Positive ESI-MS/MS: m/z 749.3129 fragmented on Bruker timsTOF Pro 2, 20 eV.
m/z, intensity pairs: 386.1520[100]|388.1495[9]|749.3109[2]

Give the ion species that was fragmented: [2M+Na]+. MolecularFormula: C18H25N3O3S.
